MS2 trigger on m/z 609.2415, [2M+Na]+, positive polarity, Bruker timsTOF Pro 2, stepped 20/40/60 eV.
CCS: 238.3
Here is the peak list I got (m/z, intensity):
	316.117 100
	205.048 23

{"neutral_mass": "293.1263", "precursor_ion": "C30H38N2NaO10+", "fragments": "316.117 C15H19NNaO5+", "formula": "C15H19NO5", "rdbe": "7", "groups": "carboxylic acid, amide, methoxy, benzene ring", "smiles": "c1cccc(OC)c1OCC(=O)NC1(C(=O)O)CCCC1"}
